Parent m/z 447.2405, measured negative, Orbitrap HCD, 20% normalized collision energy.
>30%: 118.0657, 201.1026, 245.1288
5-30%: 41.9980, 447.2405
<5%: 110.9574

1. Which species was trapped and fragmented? [M-H]-
2. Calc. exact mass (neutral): 448.2474
3. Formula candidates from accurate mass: C19H37F4N2O3P (0.0 ppm), C26H32N4O3 (+0.7 ppm), C14H35F2N8O4P (-2.0 ppm); 58 CHNOPSFCl formulas within 5 ppm
4. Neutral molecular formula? C26H32N4O3
5. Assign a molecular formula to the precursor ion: C26H31N4O3-
6. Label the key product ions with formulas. 245.1288 C14H17N2O2-, 201.1026 C12H13N2O-, 118.0657 C8H8N-
7. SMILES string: c1(NC(=O)NC2CC2)ccc(C(C)NC(=O)N2CC(c3ccccc3)C3COCCC32)cc1
